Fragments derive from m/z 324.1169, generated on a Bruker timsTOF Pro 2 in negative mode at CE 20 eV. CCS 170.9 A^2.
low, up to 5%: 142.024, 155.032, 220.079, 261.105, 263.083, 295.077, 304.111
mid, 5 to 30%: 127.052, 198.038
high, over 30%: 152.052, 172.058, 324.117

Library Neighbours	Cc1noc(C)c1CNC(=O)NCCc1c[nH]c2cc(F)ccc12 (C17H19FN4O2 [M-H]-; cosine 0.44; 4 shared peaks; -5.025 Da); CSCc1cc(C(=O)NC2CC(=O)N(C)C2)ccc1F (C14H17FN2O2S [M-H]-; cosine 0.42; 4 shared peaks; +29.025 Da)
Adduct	[M-H]-
Formula	C15H17F2N3O3
Smiles	CCc1onc(C)c1NC(=O)NCCc1c(F)cc(O)cc1F
